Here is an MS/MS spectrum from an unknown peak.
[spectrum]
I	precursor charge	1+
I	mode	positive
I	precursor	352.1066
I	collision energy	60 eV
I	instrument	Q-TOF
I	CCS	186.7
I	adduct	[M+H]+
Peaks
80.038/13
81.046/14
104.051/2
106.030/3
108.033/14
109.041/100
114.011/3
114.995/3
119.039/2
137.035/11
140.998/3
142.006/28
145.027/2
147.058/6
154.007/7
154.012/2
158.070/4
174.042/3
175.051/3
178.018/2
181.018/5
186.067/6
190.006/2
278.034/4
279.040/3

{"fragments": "142.006 C6H5ClNO+, 81.046 C4H5N2+, 80.038 C4H4N2+", "formula": "C16H18ClN3O4", "rdbe": "9", "groups": "carboxylic acid; amide; benzene ring; pyrazole; aryl chloride", "smiles": "c1(OCC(C)C)ccc(NC(=O)c2cc(C(=O)O)nn2C)cc1Cl"}
